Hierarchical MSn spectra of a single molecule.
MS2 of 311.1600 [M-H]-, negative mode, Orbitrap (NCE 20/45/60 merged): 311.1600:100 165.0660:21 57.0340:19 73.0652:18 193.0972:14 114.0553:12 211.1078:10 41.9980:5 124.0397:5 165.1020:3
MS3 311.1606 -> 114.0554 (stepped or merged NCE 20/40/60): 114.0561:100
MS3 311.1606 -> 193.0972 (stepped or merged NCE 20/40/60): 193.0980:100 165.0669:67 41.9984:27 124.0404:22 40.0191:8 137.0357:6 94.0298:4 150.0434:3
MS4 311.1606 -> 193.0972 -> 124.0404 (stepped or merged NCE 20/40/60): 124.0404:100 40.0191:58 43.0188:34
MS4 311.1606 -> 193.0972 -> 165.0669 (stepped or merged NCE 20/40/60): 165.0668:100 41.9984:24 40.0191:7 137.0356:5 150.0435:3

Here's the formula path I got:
C15H23N2O5- -(C10H15NO3)-> C5H8NO2-
C15H23N2O5- -(C5H10O3)-> C10H13N2O2- -(C4H7N)-> C6H6NO2-
C15H23N2O5- -(C5H10O3)-> C10H13N2O2- -(C2H4)-> C8H9N2O2-
- Based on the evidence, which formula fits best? C15H24N2O5
- Top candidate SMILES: CC(C)(C)OC(=O)N1CCCC1C(=O)N1CCCC1C(=O)O
- Library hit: Boc-Pro-Pro-OH
